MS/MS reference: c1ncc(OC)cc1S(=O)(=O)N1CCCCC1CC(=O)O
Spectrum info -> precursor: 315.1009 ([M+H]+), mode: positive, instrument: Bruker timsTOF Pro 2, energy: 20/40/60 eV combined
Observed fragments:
> 30 %: [108.0451, 142.0871, 255.0803, 315.1010]
5–30 %: [82.0655, 84.0810, 93.0216, 110.0597, 124.0761, 126.0553]
≤ 5 %: [67.0420, 78.0342, 80.0495, 95.0372, 96.0811, 98.0607, 131.0405, 163.0877, 174.0223]
CCS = 167.1
